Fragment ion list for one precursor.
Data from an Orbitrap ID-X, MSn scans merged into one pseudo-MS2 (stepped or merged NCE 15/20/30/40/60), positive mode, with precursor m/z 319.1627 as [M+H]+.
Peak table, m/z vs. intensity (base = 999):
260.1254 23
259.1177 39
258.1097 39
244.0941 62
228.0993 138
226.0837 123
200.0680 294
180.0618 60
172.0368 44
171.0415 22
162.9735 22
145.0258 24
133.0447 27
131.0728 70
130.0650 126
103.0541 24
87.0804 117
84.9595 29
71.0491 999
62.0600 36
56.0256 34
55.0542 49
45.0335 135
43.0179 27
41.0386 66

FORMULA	C15H21F3N2O2
SMILES	COCCCCC(=NOCCN)c1ccc(C(F)(F)F)cc1
NAME	fluvoxamine
